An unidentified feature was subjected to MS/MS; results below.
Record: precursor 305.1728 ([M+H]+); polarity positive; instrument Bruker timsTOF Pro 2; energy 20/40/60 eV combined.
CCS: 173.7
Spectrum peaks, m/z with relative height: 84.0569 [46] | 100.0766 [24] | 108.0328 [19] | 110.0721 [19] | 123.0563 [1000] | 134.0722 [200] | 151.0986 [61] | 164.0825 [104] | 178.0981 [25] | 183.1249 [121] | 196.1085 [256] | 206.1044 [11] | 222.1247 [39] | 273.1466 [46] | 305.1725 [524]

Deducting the [M+H]+ adduct from the precursor gives 305.1728 - 1.0073 = 304.1655 Da.
Formula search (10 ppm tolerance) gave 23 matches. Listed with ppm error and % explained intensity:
C11H21FN6O3 -1.3 ppm, 100%
C14H20N6O2 +2.5 ppm, 100%
C12H25N4O3P -3.0 ppm, 93%
C9H21ClN10 +5.3 ppm, 96%
Rather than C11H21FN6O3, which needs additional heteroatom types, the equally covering C14H20N6O2 is selected (+2.5 ppm, RDBE 8).
Candidate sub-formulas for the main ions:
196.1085 C9H14N3O2+, loss of C5H7N3
183.1249 C8H15N4O+, loss of C6H6N2O
164.0825 C8H10N3O+, loss of C6H11N3O
134.0722 C7H8N3+, loss of C7H13N3O2
123.0563 C6H7N2O+, loss of C8H14N4O
Fragment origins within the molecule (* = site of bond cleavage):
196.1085 *C(CN(*)C(=O)c1cc(CC)n[nH]1)OC
183.1249 *N1CC(OC)CC1c1nc(C)n[nH]1
123.0563 *C(=O)c1cc(CC)n[nH]1
Our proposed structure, CCc1cc(C(=O)N2CC(OC)CC2c2nc(C)n[nH]2)[nH]n1, matches the formula C14H20N6O2.
